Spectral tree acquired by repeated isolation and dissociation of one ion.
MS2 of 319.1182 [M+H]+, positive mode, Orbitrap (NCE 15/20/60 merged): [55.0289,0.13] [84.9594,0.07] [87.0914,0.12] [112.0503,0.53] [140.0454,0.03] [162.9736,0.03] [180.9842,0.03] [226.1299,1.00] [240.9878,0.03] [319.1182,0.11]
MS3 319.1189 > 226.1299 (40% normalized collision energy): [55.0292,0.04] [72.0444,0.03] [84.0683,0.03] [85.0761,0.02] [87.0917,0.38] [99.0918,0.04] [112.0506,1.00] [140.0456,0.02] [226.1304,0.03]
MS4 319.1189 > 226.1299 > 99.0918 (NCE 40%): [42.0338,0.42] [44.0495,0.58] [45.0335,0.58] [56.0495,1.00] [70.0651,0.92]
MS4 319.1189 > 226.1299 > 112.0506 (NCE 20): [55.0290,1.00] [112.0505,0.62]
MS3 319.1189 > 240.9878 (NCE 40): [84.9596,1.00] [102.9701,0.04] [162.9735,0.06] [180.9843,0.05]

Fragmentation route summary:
C10H19N6O4S+ -(CH3NO2S)-> C9H16N5O2+ -(C4H5N3O2)-> C5H11N2+
C10H19N6O4S+ -(CH3NO2S)-> C9H16N5O2+ -(C5H10N2O)-> C4H6N3O+
Formula	C10H18N6O4S
Smiles	CNS(=O)(=O)N1CCN(C(=O)Cn2ncn(C)c2=O)CC1
